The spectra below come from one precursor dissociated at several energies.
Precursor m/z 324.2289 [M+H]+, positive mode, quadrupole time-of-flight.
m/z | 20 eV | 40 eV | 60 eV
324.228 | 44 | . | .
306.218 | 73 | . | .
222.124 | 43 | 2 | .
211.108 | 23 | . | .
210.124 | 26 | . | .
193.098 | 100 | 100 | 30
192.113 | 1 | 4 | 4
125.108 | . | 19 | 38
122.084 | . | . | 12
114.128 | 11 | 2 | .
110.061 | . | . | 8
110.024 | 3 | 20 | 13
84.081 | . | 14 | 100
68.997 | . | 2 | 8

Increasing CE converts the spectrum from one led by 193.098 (C10H13N2O2+) to one led by 84.081 (C5H10N+).
{"formula": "C17H29N3O3", "smiles": "CCC(CC)C(O)CNC(=O)c1c(C)nc(C(C)(C)C)[nH]c1=O"}
